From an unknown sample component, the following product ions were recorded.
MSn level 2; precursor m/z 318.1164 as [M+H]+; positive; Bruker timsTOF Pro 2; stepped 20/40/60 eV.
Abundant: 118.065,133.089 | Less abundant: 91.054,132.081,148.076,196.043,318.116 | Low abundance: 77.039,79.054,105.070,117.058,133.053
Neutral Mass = 317.1086
Precursor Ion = C17H20NO3S+
Fragments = 196.043 C9H10NO2S+, 133.089 C9H11N+, 132.081 C9H10N+, 118.065 C8H8N+, 117.058 C8H7N+, 105.070 C8H9+, 91.054 C7H7+
Formula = C17H19NO3S
Groups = methoxy; aniline nitrogen; sulfonamide; benzene ring
Smiles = COc1ccc(C)cc1S(=O)(=O)N1c2ccccc2CC1C
